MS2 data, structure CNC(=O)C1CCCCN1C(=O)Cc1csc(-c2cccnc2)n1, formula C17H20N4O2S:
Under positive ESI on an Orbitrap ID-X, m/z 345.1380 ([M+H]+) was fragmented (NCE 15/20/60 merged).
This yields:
84.0804 (100), 286.1011 (64), 314.0959 (58), 175.0322 (20), 70.9947 (8), 110.0597 (6), 56.0493 (5), 203.0273 (3)
